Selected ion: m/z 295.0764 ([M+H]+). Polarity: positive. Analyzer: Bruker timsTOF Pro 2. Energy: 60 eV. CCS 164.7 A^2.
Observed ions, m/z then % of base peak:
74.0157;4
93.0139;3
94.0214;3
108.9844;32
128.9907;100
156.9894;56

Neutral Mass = 294.0684
Precursor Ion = C13H13ClFN4O+
Fragments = 128.9907 C6H3ClF+; 108.9844 C6H2Cl+; 93.0139 C6H2F+
Formula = C13H12ClFN4O
Groups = amide; benzene ring; pyrrolidine; aryl fluoride; aryl chloride
Smiles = C1C(c2nnc[nH]2)CCN1C(=O)c1cc(Cl)ccc1F
